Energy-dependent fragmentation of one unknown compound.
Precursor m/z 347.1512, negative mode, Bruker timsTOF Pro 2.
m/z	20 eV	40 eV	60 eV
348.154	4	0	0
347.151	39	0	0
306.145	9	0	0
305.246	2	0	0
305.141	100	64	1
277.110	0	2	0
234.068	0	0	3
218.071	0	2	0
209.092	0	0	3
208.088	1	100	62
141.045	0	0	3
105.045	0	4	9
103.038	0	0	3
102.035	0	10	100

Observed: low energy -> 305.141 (C18H17N4O-) base peak; high energy -> 102.035 (C7H4N-) base peak.
adduct	[M-H]-
fragments	305.141 C18H17N4O-; 208.088 C13H10N3-; 102.035 C7H4N-
formula	C20H20N4O2
name	1-acetyl-N-[4-(1H-indazol-1-yl)phenyl]pyrrolidine-2-carboxamide
smiles	CC(=O)N1CCCC1C(=O)Nc1ccc(-n2ncc3ccccc32)cc1
